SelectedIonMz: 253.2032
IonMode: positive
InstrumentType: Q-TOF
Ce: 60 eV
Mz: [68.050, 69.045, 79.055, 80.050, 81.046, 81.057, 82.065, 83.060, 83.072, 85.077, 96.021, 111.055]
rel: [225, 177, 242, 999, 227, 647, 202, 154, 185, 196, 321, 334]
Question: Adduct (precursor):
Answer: [M+H]+
Question: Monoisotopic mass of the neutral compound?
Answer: 252.1950
Question: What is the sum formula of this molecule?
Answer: C13H24N4O
Question: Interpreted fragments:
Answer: 96.021 C3H2N3O+, 81.057 C5H7N+, 81.046 C4H5N2+, 80.050 C5H6N+, 79.055 C6H7+
Question: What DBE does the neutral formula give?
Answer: 4
Question: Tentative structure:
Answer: CCCCN(CCCC)C(=O)c1cnnn1CC
